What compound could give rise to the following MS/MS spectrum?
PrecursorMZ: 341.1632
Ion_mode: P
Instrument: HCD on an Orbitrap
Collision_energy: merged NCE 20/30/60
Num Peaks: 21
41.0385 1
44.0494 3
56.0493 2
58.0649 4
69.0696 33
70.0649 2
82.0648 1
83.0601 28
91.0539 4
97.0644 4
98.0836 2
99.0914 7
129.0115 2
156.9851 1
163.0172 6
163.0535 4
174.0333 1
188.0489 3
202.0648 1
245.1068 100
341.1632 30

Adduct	[M+H]+
Formula	C15H24N4O3S
Smiles	Cn1cnc(S(=O)(=O)N2CCCN(C(=O)C3CCCC3)CC2)c1
